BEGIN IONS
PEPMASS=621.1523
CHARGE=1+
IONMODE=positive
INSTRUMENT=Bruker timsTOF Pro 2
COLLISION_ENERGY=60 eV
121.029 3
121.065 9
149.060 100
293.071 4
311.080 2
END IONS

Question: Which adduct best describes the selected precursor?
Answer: [2M+H]+
Question: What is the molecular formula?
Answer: C12H14N4O4S
Question: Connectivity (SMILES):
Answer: c1ccc(C(=O)Nc2nnc(S(C)(=O)=O)[nH]2)cc1OCC
